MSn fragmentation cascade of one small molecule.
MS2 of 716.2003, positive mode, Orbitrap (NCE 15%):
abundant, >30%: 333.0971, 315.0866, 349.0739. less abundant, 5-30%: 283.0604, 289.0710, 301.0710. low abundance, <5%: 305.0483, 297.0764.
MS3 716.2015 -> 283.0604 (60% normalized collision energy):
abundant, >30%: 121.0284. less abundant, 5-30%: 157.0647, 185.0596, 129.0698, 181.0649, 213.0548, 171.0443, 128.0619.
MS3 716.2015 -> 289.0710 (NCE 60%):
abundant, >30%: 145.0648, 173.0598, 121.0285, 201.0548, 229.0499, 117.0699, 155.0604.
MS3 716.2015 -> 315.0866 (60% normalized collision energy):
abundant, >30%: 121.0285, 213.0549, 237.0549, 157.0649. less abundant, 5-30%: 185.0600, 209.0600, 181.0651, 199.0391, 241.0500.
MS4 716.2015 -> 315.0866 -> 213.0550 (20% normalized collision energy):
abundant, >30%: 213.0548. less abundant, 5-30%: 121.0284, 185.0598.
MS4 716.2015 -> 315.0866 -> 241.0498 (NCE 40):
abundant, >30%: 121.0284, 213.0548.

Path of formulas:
C34H38NO14S+ -(C18H27NO9S)-> C16H11O5+
C34H38NO14S+ -(C19H25NO8S)-> C15H13O6+
C34H38NO14S+ -(C17H23NO8S)-> C17H15O6+ -(C4H6O3)-> C13H9O3+
C34H38NO14S+ -(C17H23NO8S)-> C17H15O6+ -(C3H6O2)-> C14H9O4+
Ionized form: [M+NH4]+. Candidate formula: C34H34O14S. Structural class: Organoheterocyclic compounds > Naphthopyrans > Naphthopyranones. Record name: (-)-BE-52440A. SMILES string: c1(O)cccc2c1C(=O)C1(O)C(C)OC(CC(=O)OC)CC1(SC13CC(CC(=O)OC)OC(C)C1(O)C(=O)c1c(O)cccc1C3=O)C2=O.
